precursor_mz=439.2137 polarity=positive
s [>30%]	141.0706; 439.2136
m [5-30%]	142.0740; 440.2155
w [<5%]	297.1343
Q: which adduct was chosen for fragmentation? [M+H]+. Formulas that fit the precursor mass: C16H28F6N4O3 (-0.3 ppm), C27H26N4O2 (+1.9 ppm), C18H32ClFN4O5 (+4.3 ppm), C20H23FN10O (+5.5 ppm), C19H32F6O2S (+8.5 ppm); 148 CHNOPSFCl formulas within 10 ppm. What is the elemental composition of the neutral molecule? C27H26N4O2. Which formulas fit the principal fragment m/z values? 141.0706 C11H9+. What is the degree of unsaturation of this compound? 17. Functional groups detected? amide, tertiary amine, benzene ring, piperazine. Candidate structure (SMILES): c1(Cn2nc(C(=O)N3CCN(Cc4cccc5ccccc45)CC3)ccc2=O)ccccc1. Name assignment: 2-benzyl-6-{4-[(naphthalen-1-yl)methyl]piperazine-1-carbonyl}-2,3-dihydropyridazin-3-one. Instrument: Bruker timsTOF Pro 2. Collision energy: 20 eV. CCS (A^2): 206.3.
